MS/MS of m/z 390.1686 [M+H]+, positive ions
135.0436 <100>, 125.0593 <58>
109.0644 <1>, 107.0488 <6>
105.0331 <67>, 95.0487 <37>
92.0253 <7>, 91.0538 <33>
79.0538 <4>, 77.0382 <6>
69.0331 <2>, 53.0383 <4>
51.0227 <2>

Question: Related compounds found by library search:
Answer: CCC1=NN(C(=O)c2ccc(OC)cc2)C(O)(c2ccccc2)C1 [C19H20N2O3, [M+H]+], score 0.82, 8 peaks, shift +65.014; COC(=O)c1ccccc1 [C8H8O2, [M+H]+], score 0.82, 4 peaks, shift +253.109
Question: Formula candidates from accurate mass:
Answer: C10H26ClFN9O2P (-1.6 ppm), C14H24ClF4N5O (+2.0 ppm), C24H23NO4 (-3.6 ppm), C12H29ClFN7S2 (+3.8 ppm), C13H28FN3O7S (-4.8 ppm); 49 CHNOPSFCl formulas within 5 ppm
Question: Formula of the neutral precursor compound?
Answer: C24H23NO4
Question: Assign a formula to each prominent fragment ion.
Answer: 135.0436 C8H7O2+; 107.0488 C7H7O+; 105.0331 C7H5O+; 95.0487 C6H7O+; 92.0253 C6H4O+; 91.0538 C7H7+; 79.0538 C6H7+; 77.0382 C6H5+
Question: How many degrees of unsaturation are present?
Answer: 14
Question: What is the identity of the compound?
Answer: N-[3-(1-benzoylpropoxy)phenyl]-3-methoxybenzamide
Question: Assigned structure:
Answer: CCC(Oc1cccc(NC(=O)c2cccc(OC)c2)c1)C(=O)c1ccccc1
Question: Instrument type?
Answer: Orbitrap ID-X
Question: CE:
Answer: NCE 60%
